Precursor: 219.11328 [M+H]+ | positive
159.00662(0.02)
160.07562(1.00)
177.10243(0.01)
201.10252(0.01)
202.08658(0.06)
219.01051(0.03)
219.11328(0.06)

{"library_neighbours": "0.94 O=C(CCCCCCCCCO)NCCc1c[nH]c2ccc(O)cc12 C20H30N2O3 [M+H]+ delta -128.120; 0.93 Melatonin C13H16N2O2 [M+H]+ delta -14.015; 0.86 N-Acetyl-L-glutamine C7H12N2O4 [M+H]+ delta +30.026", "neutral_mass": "218.1055", "formula": "C12H14N2O2", "fragments": "202.08658 C12H12NO2+; 160.07562 C10H10NO+", "np_class": "Alkaloids; Tryptophan alkaloids", "name": "N-Acetyl-5-hydroxytryptamine", "smiles": "CC(=O)NCCc1c[nH]c2ccc(O)cc12", "reported_from": "Homo sapiens", "instrument": "Orbitrap ID-X", "collision_energy": "15% (normalized)"}
